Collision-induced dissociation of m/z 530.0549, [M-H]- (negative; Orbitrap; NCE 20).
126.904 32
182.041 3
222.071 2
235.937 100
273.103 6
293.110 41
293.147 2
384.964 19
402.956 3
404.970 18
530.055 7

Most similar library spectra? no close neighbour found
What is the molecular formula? C21H21F3IN3O2
What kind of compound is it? Benzenoids > Benzene and substituted derivatives > Benzoic acids and derivatives
So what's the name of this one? Cobimetinib
In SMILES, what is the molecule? O=C(c1ccc(F)c(F)c1Nc1ccc(I)cc1F)N1CC(O)(C2CCCCN2)C1
